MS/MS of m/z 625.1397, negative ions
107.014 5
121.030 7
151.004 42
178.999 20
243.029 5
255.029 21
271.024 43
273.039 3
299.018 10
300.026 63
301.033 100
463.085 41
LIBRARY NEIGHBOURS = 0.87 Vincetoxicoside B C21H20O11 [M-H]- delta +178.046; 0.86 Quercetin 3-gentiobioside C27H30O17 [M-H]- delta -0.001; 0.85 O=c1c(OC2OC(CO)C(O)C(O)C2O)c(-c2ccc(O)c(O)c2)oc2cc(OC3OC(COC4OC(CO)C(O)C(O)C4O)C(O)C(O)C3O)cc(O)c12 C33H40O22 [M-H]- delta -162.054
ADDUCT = [M-H]-
FORMULA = C27H30O17
DIAGNOSTIC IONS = 151.004 = flavonoid A-ring RDA ion (1,3A-)
CLASS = Flavonoid glycosides
NP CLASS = Shikimates and Phenylpropanoids > Flavonoids
SMILES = O=c1c(OC2OC(CO)C(O)C(O)C2O)c(-c2ccc(OC3OC(CO)C(O)C(O)C3O)c(O)c2)oc2cc(O)cc(O)c12
NAME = Quercetin 3,4'-diglucoside
MAIN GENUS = Allium
INSTRUMENT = Orbitrap ID-X
COLLISION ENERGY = merged NCE 20/30/60
